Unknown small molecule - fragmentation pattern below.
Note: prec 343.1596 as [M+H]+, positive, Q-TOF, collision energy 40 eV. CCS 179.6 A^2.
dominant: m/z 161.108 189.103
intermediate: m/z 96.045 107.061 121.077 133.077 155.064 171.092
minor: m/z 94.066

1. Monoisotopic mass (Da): 342.1514
2. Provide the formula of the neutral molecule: C18H22N4OS
3. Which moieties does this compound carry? amide; aniline nitrogen; pyridine; piperidine; thiazole
4. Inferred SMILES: Cc1csc(N(C(=O)C2CCCN(c3ccccn3)C2)C2CC2)n1
5. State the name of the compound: N-cyclopropyl-N-(4-methyl-1,3-thiazol-2-yl)-1-(pyridin-2-yl)piperidine-3-carboxamide
